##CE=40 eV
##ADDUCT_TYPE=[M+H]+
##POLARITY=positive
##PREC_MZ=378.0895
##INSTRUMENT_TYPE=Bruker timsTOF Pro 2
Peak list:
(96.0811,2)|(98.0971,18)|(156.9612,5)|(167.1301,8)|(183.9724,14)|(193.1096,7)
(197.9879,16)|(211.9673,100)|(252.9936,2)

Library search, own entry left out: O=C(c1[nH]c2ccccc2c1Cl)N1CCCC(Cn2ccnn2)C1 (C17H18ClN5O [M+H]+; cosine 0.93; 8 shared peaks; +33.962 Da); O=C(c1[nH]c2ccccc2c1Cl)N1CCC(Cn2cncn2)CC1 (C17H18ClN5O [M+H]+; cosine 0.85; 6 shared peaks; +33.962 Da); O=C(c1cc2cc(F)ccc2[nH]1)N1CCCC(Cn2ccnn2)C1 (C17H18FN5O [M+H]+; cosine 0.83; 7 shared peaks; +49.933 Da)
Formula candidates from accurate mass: C17H17Cl2N5O (+3.2 ppm), C18H14F3N3OS (+3.3 ppm), C19H20ClNO3S (-8.0 ppm); 146 CHNOPSFCl formulas within 10 ppm
Top-ranked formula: C17H17Cl2N5O
What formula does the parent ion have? C17H18Cl2N5O+
Annotated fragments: 211.9673 C9H4Cl2NO+, 183.9724 C8H4Cl2N+, 167.1301 C8H15N4+, 98.0971 C6H12N+
RDBE: 11
Structure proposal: O=C(c1cc2c(Cl)c(Cl)ccc2[nH]1)N1CCCC(Cn2ccnn2)C1
Substance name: 4,5-dichloro-2-{3-[(1H-1,2,3-triazol-1-yl)methyl]piperidine-1-carbonyl}-1H-indole
